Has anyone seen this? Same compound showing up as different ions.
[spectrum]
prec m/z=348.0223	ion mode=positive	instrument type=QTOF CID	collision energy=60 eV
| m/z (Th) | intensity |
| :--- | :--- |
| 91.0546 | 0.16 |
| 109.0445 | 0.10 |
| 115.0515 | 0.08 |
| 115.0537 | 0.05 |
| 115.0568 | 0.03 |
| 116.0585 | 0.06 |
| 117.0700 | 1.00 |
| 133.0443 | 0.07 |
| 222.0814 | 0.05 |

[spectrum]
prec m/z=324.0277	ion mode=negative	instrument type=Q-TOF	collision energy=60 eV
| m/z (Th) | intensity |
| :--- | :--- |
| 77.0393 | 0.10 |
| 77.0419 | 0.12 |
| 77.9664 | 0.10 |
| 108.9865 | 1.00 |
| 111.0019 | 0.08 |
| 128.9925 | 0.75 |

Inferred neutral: 325.0331 from 348.0223 as [M+Na]+, 325.0350 from 324.0277 as [M-H]-
Q: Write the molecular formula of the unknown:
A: C15H13ClFNO2S
Q: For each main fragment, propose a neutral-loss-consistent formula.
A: from the [M-H]- precursor, 128.9925 C6H3ClF-, 77.9664 NO2S-, 77.0393 C6H5-
Q: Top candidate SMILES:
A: O=S(=O)(NC1CCc2ccccc21)c1ccc(Cl)cc1F
Q: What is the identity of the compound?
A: 4-chloro-N-(2,3-dihydro-1H-inden-1-yl)-2-fluorobenzene-1-sulfonamide
